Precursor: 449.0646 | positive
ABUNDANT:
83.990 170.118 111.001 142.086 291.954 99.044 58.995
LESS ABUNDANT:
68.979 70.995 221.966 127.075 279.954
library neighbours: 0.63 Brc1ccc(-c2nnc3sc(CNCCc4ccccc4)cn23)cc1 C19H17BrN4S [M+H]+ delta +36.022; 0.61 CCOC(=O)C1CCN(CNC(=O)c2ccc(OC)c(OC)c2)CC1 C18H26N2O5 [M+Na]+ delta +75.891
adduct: [M+H]+
formula: C19H21BrN4O2S
fragments: 291.954 C11H7BrN3S+; 170.118 C9H16NO2+; 142.086 C7H12NO2+
rdbe: 11
smiles: CCOC(=O)C1CCCN(Cc2cn3c(-c4ccc(Br)cc4)nnc3s2)C1
instrument: Orbitrap ID-X
collision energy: NCE 60%
